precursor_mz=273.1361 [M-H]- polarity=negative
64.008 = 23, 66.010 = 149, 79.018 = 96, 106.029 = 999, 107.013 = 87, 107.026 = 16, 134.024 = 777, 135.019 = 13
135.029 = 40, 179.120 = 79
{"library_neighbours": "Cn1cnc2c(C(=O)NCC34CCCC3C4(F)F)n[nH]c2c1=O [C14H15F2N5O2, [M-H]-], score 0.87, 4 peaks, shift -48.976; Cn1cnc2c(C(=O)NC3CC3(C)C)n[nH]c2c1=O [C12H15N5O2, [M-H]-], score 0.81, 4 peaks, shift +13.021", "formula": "C14H18N4O2", "fragments": "179.120 C10H15N2O-, 106.029 C6H4NO-", "smiles": "O=c1cnc(-c2noc(CCCC3CCCC3)n2)c[nH]1", "instrument": "Bruker timsTOF Pro 2", "collision_energy": "60 eV", "ccs": "172.9"}
